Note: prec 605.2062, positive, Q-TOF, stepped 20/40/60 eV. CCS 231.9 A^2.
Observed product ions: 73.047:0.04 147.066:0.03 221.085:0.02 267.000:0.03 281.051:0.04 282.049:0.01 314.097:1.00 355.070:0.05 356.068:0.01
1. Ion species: [2M+Na]+
2. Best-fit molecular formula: C13H16F3NO3
3. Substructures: amide; alcohol; furan; trifluoromethyl
4. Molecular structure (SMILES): O=C(NCC1CCCCC1O)c1ccoc1C(F)(F)F
